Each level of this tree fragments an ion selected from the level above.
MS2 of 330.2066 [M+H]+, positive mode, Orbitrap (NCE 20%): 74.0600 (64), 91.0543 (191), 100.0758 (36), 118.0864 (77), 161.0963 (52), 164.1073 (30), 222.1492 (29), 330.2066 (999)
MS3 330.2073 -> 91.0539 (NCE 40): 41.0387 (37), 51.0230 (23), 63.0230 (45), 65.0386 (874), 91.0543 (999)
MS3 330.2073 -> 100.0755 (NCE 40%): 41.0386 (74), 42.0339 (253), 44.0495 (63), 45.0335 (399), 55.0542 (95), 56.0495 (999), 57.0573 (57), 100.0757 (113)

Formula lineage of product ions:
C20H28NO3+ -(C13H21NO3)-> C7H7+
C20H28NO3+ -(C15H18O2)-> C5H10NO+
Neutral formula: C20H27NO3
Output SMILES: Cc1ccc(OCC(O)CN(CCO)Cc2ccccc2)c(C)c1
